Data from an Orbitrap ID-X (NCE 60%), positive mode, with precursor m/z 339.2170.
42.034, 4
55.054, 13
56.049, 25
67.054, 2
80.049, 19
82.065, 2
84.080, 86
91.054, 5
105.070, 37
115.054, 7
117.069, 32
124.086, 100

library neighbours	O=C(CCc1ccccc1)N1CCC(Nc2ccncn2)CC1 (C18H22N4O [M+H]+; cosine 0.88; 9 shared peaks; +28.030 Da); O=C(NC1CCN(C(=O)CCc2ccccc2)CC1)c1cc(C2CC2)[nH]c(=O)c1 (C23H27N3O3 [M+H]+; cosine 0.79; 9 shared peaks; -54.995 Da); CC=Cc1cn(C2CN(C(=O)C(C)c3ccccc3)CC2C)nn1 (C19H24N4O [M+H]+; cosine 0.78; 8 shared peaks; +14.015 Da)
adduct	[M+H]+
neutral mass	338.2107
formula	C20H26N4O
fragments	124.086 C6H10N3+; 105.070 C8H9+; 84.080 C5H10N+
rdbe	10
smiles	Cc1cc(N(C)C2CCN(C(=O)CCc3ccccc3)CC2)ncn1
